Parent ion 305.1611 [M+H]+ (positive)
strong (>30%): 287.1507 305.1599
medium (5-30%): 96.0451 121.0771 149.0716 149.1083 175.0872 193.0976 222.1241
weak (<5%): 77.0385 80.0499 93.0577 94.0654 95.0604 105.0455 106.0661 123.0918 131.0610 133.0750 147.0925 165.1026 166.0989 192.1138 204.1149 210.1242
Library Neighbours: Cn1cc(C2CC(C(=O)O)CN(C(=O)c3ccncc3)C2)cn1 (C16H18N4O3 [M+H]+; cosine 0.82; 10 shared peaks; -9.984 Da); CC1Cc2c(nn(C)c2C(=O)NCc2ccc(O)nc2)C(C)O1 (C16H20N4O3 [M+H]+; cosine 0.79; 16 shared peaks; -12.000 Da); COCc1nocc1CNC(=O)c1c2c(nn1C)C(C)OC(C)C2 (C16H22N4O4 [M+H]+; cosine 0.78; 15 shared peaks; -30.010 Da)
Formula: C15H20N4O3
Precursor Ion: C15H21N4O3+
Groups: amide, pyrazole
Smiles: Cc1cc(CNC(=O)c2c3c(nn2C)C(C)OC(C)C3)on1
Instrument: Bruker timsTOF Pro 2
Collision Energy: stepped 20/40/60 eV
Ccs: 175.9
